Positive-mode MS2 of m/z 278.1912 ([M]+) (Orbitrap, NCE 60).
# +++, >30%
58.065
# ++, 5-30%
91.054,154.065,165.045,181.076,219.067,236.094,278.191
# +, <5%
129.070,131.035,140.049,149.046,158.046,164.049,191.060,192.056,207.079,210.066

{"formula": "C20H24N+"}
